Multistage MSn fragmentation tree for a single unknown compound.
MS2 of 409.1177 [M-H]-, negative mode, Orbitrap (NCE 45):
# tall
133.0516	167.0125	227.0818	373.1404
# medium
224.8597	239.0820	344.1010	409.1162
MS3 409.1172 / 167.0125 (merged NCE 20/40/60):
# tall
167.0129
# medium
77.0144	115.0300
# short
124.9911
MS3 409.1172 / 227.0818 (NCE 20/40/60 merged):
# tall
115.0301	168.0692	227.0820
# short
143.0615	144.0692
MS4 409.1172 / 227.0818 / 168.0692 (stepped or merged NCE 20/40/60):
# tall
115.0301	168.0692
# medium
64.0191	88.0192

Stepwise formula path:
C20H18ClN6O2-, minus C14H14N2O2 gives C6H4ClN4-
Formula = C20H19ClN6O2
Smiles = COC(=O)c1ccc2nc(C3CCN(c4ncnc5[nH]cc(Cl)c45)CC3)[nH]c2c1
